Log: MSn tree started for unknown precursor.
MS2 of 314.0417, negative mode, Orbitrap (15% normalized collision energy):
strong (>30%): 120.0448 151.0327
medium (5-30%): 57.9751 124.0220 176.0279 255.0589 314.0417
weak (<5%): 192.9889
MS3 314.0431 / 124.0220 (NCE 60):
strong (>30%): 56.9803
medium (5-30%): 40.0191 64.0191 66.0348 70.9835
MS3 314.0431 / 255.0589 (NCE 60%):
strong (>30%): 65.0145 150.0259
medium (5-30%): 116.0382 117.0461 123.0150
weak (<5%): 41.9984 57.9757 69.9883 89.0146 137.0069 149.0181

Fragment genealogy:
C15H12N3OS2-, minus C9H6N2OS gives C6H6NS-
C15H12N3OS2-, minus CHNS gives C14H11N2OS-
1. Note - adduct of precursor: [M-H]-
2. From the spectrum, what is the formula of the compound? C15H13N3OS2
3. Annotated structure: Cc1sc(NC(=S)NC(=O)c2ccccc2)c(C#N)c1C
